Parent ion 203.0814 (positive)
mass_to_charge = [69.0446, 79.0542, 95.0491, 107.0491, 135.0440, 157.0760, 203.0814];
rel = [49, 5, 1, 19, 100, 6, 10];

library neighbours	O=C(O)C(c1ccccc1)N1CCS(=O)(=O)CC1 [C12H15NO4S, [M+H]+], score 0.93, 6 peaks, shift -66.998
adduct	[M+H]+
formula	C11H10N2O2
neutral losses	CH2O2 (formic acid (or H2O + CO)) to 157.0760
rdbe	8
smiles	c1cccc(C(C(=O)O)n2cccn2)c1
name	2-phenyl-2-(1H-pyrazol-1-yl)acetic acid
instrument	Orbitrap ID-X
collision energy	20% (normalized)
